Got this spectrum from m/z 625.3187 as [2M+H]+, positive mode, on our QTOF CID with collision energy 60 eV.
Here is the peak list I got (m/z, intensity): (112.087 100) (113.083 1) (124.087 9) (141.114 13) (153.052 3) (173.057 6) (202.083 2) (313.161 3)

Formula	C15H19F3N4
Rdbe	7
Smiles	CCc1nnc(CNC(C)c2ccccc2C(F)(F)F)n1C
